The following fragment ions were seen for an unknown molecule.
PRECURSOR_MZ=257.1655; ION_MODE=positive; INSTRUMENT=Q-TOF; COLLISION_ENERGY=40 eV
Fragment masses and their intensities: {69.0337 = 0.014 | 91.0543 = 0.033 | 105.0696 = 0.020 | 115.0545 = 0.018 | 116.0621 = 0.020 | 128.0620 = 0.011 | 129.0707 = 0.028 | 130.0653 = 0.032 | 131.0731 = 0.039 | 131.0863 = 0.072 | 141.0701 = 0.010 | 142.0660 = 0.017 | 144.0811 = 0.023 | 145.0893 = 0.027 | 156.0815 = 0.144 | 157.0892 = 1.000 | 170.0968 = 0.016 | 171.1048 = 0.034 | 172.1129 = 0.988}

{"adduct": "[M+H]+", "formula": "C16H20N2O", "smiles": "Cc1cccc2c(CCNC(=O)C3CC3)cn(C)c12"}
